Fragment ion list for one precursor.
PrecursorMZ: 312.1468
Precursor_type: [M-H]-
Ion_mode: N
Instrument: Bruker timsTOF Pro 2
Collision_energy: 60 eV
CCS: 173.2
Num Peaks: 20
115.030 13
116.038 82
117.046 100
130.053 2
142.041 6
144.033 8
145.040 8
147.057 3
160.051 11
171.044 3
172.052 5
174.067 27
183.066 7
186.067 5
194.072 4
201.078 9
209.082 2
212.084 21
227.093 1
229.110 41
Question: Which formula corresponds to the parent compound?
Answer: C16H19N5O2
Question: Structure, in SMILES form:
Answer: O=C(NC1CC1)NC1CCN(C(=O)c2cccc3[nH]cnc23)C1
